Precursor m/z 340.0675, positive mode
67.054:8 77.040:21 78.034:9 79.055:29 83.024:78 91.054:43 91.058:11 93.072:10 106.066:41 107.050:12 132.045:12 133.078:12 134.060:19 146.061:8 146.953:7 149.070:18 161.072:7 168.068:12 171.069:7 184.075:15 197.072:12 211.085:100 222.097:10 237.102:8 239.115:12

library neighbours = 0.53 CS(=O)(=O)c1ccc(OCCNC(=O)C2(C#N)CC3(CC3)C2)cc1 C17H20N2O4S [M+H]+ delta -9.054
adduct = [M+H]+
candidate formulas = C15H17NO4S2 (+1.0 ppm), C10H9F4N5O4 (+3.4 ppm), C14H13NO9 (+3.5 ppm), C13H6FN9O2 (-7.7 ppm), C18H11ClFN3O (+8.1 ppm); 94 CHNOPSFCl formulas within 10 ppm
formula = C15H17NO4S2
fragments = 146.061 C9H8NO+, 91.054 C7H7+, 77.040 C6H5+
diagnostic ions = 91.054 = benzyl/tropylium; 77.040 = phenyl
smiles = Cc1cc(C)cc(CC(NS(=O)(=O)c2ccsc2)C(=O)O)c1
instrument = Bruker timsTOF Pro 2
collision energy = 60 eV
ccs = 180.2
